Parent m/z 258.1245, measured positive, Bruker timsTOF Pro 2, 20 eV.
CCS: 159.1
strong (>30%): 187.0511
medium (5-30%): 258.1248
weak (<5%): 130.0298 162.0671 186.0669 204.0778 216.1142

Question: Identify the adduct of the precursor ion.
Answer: [M+H]+
Question: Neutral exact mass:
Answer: 257.1164
Question: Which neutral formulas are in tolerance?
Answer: C11H16FN3O3 (-1.3 ppm), C14H15N3O2 (+3.1 ppm), C6H20ClN7S (-6.7 ppm), C7H12FN9O (+9.1 ppm); 16 CHNOPSFCl formulas within 10 ppm
Question: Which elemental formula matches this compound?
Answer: C14H15N3O2
Question: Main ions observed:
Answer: 187.0511 C10H7N2O2+
Question: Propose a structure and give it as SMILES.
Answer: Cc1nnc(-c2ccccc2C(=O)NCC2CC2)o1
Question: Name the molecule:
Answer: N-(cyclopropylmethyl)-2-(5-methyl-1,3,4-oxadiazol-2-yl)benzamide
